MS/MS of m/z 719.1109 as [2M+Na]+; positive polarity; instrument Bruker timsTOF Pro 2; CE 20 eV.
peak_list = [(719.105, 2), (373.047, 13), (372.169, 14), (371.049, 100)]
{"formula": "C16H16N2O3S2"}
